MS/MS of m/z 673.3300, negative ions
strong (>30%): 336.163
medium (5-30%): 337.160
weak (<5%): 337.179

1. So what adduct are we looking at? [2M-H]-
2. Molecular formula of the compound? C18H24FNO4
3. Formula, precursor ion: C36H47F2N2O8-
4. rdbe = 7
5. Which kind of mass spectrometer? Bruker timsTOF Pro 2
6. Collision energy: 20 eV
7. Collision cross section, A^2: 255.4
